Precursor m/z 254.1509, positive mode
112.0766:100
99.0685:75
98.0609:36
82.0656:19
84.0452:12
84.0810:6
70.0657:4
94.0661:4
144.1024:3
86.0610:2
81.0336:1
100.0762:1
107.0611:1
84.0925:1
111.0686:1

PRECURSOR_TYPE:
[M+H]+
Q: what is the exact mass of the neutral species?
253.1426
Write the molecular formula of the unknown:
C12H19N3O3
Can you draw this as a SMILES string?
COCC1CN(Cc2noc(C3CC3)n2)CCO1
Instrument:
Bruker timsTOF Pro 2
Which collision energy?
60 eV
